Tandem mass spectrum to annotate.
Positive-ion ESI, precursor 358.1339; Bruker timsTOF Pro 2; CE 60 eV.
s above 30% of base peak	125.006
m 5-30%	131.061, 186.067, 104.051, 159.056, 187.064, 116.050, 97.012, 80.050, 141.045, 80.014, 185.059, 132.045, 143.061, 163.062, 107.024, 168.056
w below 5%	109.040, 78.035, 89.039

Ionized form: [M+H]+. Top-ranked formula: C17H19N5O2S. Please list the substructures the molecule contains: amide, aniline nitrogen, piperidine, thiophene, pyrimidine. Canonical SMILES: Cc1ccc(C(=O)NC2CCN(c3ncnc4onc(C)c34)CC2)s1.
